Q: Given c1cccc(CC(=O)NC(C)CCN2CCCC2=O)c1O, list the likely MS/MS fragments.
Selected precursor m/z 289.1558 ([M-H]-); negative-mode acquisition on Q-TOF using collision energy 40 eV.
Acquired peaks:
	105.0346: 2
	106.0431: 5
	107.0506: 100
	133.0298: 43
Ion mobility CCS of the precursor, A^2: 167.5
